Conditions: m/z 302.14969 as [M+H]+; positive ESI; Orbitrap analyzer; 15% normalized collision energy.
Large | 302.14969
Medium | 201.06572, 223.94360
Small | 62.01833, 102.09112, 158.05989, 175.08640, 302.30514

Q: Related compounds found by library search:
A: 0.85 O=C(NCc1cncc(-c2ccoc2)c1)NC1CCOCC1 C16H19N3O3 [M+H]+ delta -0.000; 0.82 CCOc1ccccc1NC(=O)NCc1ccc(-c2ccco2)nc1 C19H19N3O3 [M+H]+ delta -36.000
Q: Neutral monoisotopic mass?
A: 301.1426
Q: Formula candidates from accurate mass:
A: C14H21F2N3S (0.0 ppm), C16H19N3O3 (-0.8 ppm), C13H23ClF3NO (+1.3 ppm), C11H20ClN7O (+2.1 ppm), C10H20N7O2P (+2.7 ppm); 15 CHNOPSFCl formulas within 5 ppm
Q: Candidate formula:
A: C16H19N3O3
Q: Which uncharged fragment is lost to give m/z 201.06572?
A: C5H11NO
Q: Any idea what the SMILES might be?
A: O=C(NCc1cccnc1-c1ccco1)NC1CCOCC1
